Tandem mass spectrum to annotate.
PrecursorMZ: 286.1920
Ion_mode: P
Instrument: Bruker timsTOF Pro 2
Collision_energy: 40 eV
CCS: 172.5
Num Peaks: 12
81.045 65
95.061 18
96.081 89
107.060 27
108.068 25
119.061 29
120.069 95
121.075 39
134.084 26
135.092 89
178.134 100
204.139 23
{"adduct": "[M+H]+", "formula": "C17H23N3O", "smiles": "Cc1cccc(OCCN2CCCC(c3ccn[nH]3)C2)c1"}
